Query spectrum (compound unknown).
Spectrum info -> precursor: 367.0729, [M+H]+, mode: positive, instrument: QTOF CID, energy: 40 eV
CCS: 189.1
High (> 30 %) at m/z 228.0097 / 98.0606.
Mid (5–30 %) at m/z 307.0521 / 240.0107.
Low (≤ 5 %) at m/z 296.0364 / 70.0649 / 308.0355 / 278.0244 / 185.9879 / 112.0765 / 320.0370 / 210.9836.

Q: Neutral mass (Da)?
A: 366.0650
Q: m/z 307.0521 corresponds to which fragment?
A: C14H13Cl2N4+
Q: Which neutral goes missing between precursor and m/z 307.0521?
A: C2H4O2
Q: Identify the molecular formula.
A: C16H16Cl2N4O2
Q: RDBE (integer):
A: 10
Q: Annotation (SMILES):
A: CC(=O)N1CCC(C(=O)Nc2cc(-c3cc(Cl)cc(Cl)c3)[nH]n2)C1
